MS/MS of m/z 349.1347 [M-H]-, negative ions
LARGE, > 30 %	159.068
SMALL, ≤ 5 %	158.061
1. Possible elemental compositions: C16H22N4O3S (+2.0 ppm), C11H23ClN8OS (+4.5 ppm), C15H27Cl2F3O (+8.2 ppm); 72 CHNOPSFCl formulas within 10 ppm
2. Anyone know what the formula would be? C16H22N4O3S
3. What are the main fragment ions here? 159.068 C8H7N4-
4. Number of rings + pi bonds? 8
5. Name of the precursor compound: N-[2-(4-ethyl-4H-1,2,4-triazol-3-yl)phenyl]-1-(oxan-2-yl)methanesulfonamide
6. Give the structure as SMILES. CCn1cnnc1-c1ccccc1NS(=O)(=O)CC1CCCCO1
7. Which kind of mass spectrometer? Bruker timsTOF Pro 2
8. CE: 60 eV
9. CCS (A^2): 179.4
